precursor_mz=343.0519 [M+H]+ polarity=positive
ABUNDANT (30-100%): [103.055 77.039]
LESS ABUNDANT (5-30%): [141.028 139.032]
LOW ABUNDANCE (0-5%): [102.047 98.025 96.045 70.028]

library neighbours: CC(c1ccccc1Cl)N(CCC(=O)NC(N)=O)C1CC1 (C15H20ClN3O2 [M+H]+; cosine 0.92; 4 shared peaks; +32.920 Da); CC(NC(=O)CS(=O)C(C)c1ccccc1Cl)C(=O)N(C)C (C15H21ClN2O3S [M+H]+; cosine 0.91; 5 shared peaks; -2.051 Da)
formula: C14H15ClN2O4S
fragments: 139.032 C8H8Cl+; 103.055 C8H7+; 77.039 C6H5+
smiles: CNS(=O)(=O)c1ccc(C(=O)NC(C)c2ccc(Cl)cc2)o1
instrument: Bruker timsTOF Pro 2
collision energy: 60 eV
ccs: 181.8
